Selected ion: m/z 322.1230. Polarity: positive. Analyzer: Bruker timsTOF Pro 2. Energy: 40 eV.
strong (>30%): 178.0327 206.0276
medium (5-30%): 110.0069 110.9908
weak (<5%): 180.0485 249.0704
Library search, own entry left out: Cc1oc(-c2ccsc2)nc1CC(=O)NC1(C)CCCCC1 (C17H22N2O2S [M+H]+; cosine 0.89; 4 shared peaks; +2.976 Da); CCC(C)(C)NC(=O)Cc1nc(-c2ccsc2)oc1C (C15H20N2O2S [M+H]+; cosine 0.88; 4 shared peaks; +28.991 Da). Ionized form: [M+H]+. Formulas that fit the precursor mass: C10H22F2NO6P (+1.4 ppm), C15H19N3O3S (+3.1 ppm), C9H19ClF3N5O2 (-6.9 ppm); 52 CHNOPSFCl formulas within 10 ppm. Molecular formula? C15H19N3O3S. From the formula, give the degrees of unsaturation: 8. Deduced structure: Cc1oc(-c2ccsc2)nc1CC(=O)NC(C)C(=O)N(C)C.
